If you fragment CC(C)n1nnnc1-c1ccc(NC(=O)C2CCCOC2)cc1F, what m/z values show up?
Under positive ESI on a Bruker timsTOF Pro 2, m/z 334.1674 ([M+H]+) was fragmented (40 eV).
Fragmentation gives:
# s (above 30% of base peak)
137.0520 / 249.1040
# m (5-30%)
67.0547 [C5H7+] / 85.0652 [C5H9O+] / 113.0602 [C6H9O2+] / 138.0359 [C7H5FNO+] / 152.0621 / 180.0684 [C7H7FN5+]
# w (below 5%)
95.0499 / 117.0468 / 136.0455 / 264.1139
CCS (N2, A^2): 183.0
